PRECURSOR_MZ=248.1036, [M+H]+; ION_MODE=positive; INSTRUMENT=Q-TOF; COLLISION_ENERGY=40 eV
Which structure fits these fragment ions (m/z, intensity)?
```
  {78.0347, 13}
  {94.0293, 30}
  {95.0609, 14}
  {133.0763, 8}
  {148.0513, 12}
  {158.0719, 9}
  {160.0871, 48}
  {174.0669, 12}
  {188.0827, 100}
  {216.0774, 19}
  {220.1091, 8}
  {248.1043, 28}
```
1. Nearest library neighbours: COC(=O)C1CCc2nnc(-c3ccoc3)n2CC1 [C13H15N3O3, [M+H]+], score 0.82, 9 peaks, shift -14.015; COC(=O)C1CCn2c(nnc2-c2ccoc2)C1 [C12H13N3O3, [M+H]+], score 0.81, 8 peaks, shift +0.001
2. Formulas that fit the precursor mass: C12H13N3O3 (+2.6 ppm), C9H17ClF3NO (+5.0 ppm), C7H14ClN7O (+6.0 ppm), C7H13F4N3O2 (+7.8 ppm), C12H13F4N (-8.5 ppm); 14 CHNOPSFCl formulas within 10 ppm
3. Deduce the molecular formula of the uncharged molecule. C12H13N3O3
4. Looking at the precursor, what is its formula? C12H14N3O3+
5. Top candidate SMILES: COC(=O)C1CCc2nnc(-c3ccoc3)n2C1
6. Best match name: methyl 3-(furan-3-yl)-5H,6H,7H,8H-[1,2,4]triazolo[4,3-a]pyridine-6-carboxylate
